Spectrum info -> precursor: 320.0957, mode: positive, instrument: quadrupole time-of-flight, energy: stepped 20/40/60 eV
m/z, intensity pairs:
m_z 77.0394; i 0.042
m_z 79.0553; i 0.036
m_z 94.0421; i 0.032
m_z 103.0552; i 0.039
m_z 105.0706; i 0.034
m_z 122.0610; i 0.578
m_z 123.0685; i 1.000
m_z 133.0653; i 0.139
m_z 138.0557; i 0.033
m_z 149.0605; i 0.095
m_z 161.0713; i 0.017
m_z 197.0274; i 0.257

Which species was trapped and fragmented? [M+H]+
What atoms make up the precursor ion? C16H18NO4S+
For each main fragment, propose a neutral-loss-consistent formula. 197.0274 C9H9O3S+, 123.0685 C7H9NO+, 122.0610 C7H8NO+
Give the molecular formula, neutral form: C16H17NO4S
How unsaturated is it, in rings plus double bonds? 9
Which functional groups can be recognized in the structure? phenol, aniline nitrogen, sulfonamide, benzene ring
Compound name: N-(3-hydroxyphenyl)-N,2-dimethyl-2,3-dihydro-1-benzofuran-5-sulfonamide
Resolved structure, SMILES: CC1Cc2cc(S(=O)(=O)N(C)c3cccc(O)c3)ccc2O1
